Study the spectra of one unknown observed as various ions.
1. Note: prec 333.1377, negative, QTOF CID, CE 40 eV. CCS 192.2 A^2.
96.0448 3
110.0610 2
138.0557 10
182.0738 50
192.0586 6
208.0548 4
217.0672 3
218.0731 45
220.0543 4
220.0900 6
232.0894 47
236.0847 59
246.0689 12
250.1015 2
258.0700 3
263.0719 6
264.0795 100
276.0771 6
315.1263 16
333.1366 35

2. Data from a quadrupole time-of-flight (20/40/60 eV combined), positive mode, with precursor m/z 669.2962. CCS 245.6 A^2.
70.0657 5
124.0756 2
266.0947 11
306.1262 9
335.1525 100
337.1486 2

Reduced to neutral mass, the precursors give 334.1450 from 333.1377 as [M-H]-, 334.1445 from 669.2962 as [2M+H]+.
Q: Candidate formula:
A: C18H23ClN2O2
Q: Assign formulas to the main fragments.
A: from the [M-H]- precursor, 264.0795 C14H15ClNO2-, 236.0847 C13H15ClNO-, 232.0894 C14H15ClN-, 218.0731 C13H13ClN-, 182.0738 C10H13ClN-
Q: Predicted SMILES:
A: CCc1ccc(Cl)c(CC)c1NC(=O)C1CC(=O)N(C2CC2)C1
